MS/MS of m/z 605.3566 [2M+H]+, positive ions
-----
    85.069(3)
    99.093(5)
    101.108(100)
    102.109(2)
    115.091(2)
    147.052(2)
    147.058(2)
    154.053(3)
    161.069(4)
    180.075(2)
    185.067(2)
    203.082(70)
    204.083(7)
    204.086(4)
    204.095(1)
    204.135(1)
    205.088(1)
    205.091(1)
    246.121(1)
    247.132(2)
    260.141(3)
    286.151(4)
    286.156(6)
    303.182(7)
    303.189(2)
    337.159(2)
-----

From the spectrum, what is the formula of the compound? C16H22N4O2
2D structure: C1NCCN(C(=O)CCCc2ccc3[nH]c(=O)[nH]c3c2)C1C
Instrument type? Bruker timsTOF Pro 2
Collision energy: 60 eV
CCS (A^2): 238.8
